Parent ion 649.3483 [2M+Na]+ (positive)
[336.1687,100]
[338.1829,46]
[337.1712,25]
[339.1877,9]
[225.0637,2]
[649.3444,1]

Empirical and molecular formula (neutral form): C18H23N3O2. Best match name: N-methyl-N-[1-(1-methylcyclopropyl)ethyl]-3-(4-oxo-1,4-dihydrocinnolin-1-yl)propanamide. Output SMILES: CC(N(C)C(=O)CCn1ncc(=O)c2ccccc21)C1(C)CC1. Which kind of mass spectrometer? Bruker timsTOF Pro 2. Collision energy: stepped 20/40/60 eV. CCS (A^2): 252.1.
